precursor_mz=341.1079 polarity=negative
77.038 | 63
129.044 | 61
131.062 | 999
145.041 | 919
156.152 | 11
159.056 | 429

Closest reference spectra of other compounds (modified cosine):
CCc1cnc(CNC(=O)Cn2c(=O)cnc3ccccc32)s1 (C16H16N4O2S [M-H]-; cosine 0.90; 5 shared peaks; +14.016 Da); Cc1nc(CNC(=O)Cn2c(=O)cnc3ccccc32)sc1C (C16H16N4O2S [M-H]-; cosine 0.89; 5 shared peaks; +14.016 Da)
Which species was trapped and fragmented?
[M-H]-
What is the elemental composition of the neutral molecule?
C17H18N4O2S
What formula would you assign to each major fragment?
159.056 C9H7N2O-, 145.041 C8H5N2O-, 131.062 C8H7N2-
Annotation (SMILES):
CC(C)c1csc(CNC(=O)Cn2c(=O)cnc3ccccc32)n1
Instrument:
Bruker timsTOF Pro 2
CE:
40 eV
Collision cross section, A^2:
195.8
